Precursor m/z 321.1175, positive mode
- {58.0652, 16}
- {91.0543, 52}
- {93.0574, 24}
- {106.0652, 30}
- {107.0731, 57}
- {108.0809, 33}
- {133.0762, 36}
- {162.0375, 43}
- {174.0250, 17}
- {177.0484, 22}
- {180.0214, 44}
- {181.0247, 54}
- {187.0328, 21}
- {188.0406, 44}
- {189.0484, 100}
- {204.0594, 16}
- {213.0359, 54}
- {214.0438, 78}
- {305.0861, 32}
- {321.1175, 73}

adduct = [M+H]+
candidate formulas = C12H15F3N4O3 (+1.9 ppm), C18H16N4S (+2.0 ppm), C7H19ClF2N8S (-2.4 ppm), C14H24O4S2 (-4.3 ppm); 28 CHNOPSFCl formulas within 5 ppm
formula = C18H16N4S
fragments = 305.0861 C17H13N4S+, 214.0438 C11H8N3S+, 213.0359 C11H7N3S+, 108.0809 C7H10N+, 107.0731 C7H9N+, 106.0652 C7H8N+, 93.0574 C6H7N+, 91.0543 C7H7+
smiles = Cc1cccc(Nc2ncnc3c2sc2c(C)cc(C)nc23)c1
instrument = Orbitrap ID-X
collision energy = NCE 60%
